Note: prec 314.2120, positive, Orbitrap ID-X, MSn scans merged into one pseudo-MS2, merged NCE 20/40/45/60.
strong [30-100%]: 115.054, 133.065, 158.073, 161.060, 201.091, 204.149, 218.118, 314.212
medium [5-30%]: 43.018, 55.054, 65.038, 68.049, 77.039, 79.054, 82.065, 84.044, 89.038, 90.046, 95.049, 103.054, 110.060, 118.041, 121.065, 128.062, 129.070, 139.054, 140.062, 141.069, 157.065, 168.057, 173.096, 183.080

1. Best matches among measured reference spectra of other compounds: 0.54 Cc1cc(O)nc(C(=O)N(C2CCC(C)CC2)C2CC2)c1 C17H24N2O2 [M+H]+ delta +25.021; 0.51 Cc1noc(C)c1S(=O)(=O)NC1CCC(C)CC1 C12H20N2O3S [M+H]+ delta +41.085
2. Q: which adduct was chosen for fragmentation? [M+H]+
3. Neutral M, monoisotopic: 313.2042
4. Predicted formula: C20H27NO2
5. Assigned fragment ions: 218.118 C13H16NO2+, 201.091 C13H13O2+, 161.060 C10H9O2+, 158.073 C11H10O+, 133.065 C9H9O+, 115.054 C9H7+, 90.046 C7H6+, 89.038 C7H5+
6. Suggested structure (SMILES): COc1ccc(C2CC(=O)C=C(NC3CCCCCC3)C2)cc1
